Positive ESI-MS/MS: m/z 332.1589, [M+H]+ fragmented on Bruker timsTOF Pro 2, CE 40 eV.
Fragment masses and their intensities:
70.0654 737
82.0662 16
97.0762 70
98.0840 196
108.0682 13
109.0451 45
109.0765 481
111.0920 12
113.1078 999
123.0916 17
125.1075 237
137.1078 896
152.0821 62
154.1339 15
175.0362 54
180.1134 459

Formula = C15H20F3N3O2
Rdbe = 6
Groups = amide, tertiary amine, benzene ring, piperazine, trifluoromethyl
Smiles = CN1CCN(CC(=O)NCc2ccccc2OC(F)(F)F)CC1
Name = 2-(4-methylpiperazin-1-yl)-N-{[2-(trifluoromethoxy)phenyl]methyl}acetamide
